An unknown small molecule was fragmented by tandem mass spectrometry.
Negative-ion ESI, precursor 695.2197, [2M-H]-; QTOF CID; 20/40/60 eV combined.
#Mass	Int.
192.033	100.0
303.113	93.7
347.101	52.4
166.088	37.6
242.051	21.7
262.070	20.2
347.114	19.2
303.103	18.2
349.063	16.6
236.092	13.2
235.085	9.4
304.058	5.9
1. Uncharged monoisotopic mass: 348.1121
2. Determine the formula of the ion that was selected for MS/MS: C34H33F2N4O10-
3. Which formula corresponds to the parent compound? C17H17FN2O5
4. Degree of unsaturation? 10
5. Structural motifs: carboxylic acid, amide, benzene ring, furan, aryl fluoride
6. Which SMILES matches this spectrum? CC(C)N(CC(=O)Nc1ccc(F)cc1)C(=O)c1ccc(C(=O)O)o1
